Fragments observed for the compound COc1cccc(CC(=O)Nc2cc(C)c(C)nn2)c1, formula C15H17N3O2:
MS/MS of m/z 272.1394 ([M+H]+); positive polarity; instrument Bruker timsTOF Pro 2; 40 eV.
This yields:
# intense (> 30 %)
121.0652 [C8H9O+] 124.0874 [C6H10N3+]
# moderate (5–30 %)
91.0546 [C7H7+]
# faint (≤ 5 %)
77.0393 [C6H5+] 80.0501 81.0580 107.0607 [C6H7N2+]
